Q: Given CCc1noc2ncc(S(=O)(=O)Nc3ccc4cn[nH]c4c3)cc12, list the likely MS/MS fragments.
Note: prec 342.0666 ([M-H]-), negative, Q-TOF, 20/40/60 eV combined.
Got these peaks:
<342.0668, 999> [C15H12N5O3S-]; <249.0661, 494>; <248.0579, 124>; <234.0432, 58>; <221.0465, 51>; <220.0556, 52>; <193.0528, 68>; <181.0527, 64>; <158.0367, 72>; <147.0567, 75> [C8H7N2O-]; <132.0571, 170> [C7H6N3-]; <89.0151, 49> [C5HN2-].
